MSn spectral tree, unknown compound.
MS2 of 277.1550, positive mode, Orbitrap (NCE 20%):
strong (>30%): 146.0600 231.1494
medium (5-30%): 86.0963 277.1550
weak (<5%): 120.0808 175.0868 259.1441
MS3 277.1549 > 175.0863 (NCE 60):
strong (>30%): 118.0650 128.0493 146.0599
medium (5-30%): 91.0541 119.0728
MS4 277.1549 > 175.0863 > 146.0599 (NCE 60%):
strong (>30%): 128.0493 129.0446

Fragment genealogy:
C15H21N2O3+ -(C5H10O2)-> C10H11N2O+ -(CH3N)-> C9H8NO+
ADDUCT	[M+H]+
FORMULA	C15H20N2O3
SMILES	C(C)(C)CC(NC(=O)N1CCc2ccccc21)C(=O)O
NAME	(Indoline-1-carbonyl)-L-leucine
